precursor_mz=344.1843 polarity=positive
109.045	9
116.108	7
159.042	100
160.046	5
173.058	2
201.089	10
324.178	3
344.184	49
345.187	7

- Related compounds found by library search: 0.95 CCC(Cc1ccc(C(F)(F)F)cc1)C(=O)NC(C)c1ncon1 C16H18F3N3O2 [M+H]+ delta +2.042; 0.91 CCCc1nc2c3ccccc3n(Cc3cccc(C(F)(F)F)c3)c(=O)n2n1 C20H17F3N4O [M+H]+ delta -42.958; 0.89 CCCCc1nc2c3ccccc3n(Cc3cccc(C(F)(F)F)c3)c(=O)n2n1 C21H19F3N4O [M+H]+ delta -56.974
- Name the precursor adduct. [M+H]+
- Neutral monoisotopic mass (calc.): 343.1759
- Empirical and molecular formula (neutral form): C18H24F3NO2
- Identify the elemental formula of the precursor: C18H25F3NO2+
- Peak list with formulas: 324.178 C18H24F2NO2+; 201.089 C11H12F3+; 159.042 C8H6F3+; 116.108 C6H14NO+
- What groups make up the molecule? amide, benzene ring, trifluoromethyl
- Annotation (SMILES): CCC(Cc1ccc(C(F)(F)F)cc1)C(=O)NCC1CCCOC1
- Instrument: Bruker timsTOF Pro 2
- Collision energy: stepped 20/40/60 eV
- Collision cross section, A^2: 176.1
